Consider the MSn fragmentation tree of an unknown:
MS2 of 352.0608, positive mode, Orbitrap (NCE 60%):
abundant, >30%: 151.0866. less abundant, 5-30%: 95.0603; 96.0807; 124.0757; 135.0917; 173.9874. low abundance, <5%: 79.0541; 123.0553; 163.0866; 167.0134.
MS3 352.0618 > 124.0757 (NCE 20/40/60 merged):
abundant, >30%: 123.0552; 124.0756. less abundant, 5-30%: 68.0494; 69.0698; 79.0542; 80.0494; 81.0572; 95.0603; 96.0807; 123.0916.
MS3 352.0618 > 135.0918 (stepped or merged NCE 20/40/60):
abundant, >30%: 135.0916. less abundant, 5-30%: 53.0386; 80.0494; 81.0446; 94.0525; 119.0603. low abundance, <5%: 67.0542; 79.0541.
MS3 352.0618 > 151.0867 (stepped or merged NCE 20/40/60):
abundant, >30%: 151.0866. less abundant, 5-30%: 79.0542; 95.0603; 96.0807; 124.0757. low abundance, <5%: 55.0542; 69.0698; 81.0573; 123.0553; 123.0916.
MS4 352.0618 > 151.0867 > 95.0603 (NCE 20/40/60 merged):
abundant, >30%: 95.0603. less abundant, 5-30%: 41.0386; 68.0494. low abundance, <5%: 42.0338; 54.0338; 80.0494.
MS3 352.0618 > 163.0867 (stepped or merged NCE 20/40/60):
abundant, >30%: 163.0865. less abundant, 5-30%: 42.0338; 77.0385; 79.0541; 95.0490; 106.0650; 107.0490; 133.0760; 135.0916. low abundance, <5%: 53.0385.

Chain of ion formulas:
C16H16Cl2N3O2+ -(C8H5Cl2NO2)-> C8H11N2+
C16H16Cl2N3O2+ -(C8H5Cl2NO)-> C8H11N2O+ -(C3H4O)-> C5H7N2+
C16H16Cl2N3O2+ -(C7H5Cl2NO)-> C9H11N2O+
1. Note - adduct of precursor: [M+H]+
2. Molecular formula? C16H15Cl2N3O2
3. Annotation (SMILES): O=C(Cn1cnc2c(c1=O)CCCC2)Nc1ccc(Cl)c(Cl)c1
